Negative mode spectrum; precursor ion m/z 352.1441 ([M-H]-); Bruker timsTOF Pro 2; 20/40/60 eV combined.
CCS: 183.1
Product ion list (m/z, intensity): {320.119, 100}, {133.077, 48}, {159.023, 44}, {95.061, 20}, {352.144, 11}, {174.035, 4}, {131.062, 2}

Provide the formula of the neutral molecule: C15H23N5O3S. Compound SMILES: COC1CC(c2nc(C)c(C)[nH]2)N(S(=O)(=O)c2c(C)cnn2C)C1.
